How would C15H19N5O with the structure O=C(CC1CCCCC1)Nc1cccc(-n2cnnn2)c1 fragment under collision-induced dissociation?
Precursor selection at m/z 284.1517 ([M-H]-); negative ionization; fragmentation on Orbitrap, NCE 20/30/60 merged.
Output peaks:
<pre>
41.0140,5
90.0344,14 C6H4N-
104.0375,10
117.0452,3
131.0483,57
132.0561,100
158.0354,7
256.1449,72
284.1510,93 C15H18N5O-
</pre>
